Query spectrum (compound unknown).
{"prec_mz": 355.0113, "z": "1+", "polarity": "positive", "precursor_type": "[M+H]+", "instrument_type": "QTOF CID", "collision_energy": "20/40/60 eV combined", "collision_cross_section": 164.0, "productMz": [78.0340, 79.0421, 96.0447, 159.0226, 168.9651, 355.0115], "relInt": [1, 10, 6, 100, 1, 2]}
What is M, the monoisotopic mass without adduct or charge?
354.0038
Identify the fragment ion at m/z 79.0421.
C5H5N+
Anyone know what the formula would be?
C14H15BrN2O2S
Double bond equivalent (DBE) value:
8
Identify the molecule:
N-[2-(4-bromophenyl)propan-2-yl]pyridine-3-sulfonamide
Candidate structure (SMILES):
CC(C)(NS(=O)(=O)c1cccnc1)c1ccc(Br)cc1
